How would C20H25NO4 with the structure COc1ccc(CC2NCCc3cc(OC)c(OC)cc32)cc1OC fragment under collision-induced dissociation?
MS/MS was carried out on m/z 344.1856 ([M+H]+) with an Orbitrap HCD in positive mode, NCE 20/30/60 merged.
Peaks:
30-100%	151.075 [C9H11O2+] / 189.091 [C12H13O2+] / 192.102 [C11H14NO2+]
5-30%	107.049 [C7H7O+] / 158.073 [C11H10O+] / 174.068 [C11H10O2+] / 176.071 [C10H10NO2+] / 177.079 [C10H11NO2+] / 327.159 [C20H23O4+] / 344.186 [C20H26NO4+]
0-5%	144.057 [C10H8O+] / 145.065 [C10H9O+] / 148.076 [C9H10NO+] / 159.044 [C10H7O2+] / 165.091 [C10H13O2+] / 296.141 [C19H20O3+]
